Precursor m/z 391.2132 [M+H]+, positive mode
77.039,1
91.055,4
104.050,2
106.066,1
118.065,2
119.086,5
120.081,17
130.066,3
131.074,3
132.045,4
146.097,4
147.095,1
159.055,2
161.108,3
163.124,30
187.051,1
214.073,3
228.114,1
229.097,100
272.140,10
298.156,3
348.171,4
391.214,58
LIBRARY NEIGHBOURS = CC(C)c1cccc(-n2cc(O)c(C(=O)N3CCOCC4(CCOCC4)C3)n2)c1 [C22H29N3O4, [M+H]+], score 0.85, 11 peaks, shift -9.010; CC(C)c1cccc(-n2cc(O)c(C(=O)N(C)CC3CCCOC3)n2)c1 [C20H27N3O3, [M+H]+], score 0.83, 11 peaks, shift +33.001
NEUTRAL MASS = 390.2056
FORMULA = C23H26N4O2
PRECURSOR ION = C23H27N4O2+
DIAGNOSTIC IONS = 91.055 = benzyl/tropylium
GROUPS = amide; aniline nitrogen; benzene ring; piperazine; pyrazole
SMILES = CC(C)c1cccc(-n2cc(O)c(C(=O)N3CCN(c4ccccc4)CC3)n2)c1
INSTRUMENT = Bruker timsTOF Pro 2
COLLISION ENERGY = stepped 20/40/60 eV
CCS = 208.3
